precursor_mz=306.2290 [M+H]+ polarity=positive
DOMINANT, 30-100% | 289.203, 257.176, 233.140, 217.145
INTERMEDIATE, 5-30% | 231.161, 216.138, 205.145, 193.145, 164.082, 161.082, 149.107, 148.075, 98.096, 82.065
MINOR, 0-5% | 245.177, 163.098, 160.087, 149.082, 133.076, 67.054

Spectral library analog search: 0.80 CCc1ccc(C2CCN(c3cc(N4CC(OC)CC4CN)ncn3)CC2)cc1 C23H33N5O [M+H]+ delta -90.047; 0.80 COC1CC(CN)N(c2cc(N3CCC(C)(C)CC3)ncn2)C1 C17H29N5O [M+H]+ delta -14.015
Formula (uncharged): C16H27N5O
Losses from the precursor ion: H3N (ammonia) to 289.203
Compound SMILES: c1c(N2CCC(C)CC2)ncnc1N1CC(OC)CC1CN
Instrument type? Orbitrap ID-X
Which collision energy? NCE 60%
